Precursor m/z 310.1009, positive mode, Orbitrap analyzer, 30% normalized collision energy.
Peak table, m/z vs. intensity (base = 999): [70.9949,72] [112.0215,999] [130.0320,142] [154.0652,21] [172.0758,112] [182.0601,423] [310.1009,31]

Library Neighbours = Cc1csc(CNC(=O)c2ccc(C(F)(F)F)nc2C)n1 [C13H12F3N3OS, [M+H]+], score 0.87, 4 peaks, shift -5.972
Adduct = [M+H]+
Neutral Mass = 309.0936
Candidate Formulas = C17H15N3OS (+0.1 ppm), C16H17ClFNO2 (+1.4 ppm), C12H18F2NO4P (-1.7 ppm), C11H18Cl2FN5 (+4.2 ppm); 20 CHNOPSFCl formulas within 5 ppm
Formula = C17H15N3OS
Fragments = 182.0601 C12H8NO+; 112.0215 C5H6NS+
Rdbe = 12
Groups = amide, benzene ring, pyridine, thiazole
Smiles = Cc1nc(CNC(=O)c2cncc(-c3ccccc3)c2)cs1
